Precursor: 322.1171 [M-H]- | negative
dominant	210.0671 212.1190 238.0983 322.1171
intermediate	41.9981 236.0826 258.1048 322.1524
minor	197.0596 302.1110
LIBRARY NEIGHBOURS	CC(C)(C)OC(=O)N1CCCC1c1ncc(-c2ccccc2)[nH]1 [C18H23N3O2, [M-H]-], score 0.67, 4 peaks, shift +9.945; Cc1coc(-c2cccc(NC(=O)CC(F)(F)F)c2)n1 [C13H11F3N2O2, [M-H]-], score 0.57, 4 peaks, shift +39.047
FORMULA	C16H16F3N3O
PRECURSOR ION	C16H15F3N3O-
SMILES	O=C(CC(F)(F)F)Nc1cccc(-c2cn3c(n2)CCCC3)c1
INSTRUMENT	Orbitrap ID-X
COLLISION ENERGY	NCE 20/30/60 merged
